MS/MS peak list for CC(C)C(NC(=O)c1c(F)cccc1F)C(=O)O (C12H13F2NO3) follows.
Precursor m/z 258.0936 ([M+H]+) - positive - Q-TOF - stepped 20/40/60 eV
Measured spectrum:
113.020   33 (C6H3F2+)
141.015   100 (C7H3F2O+)
212.089   39 (C11H12F2NO+)
Ion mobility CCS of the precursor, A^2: 148.9
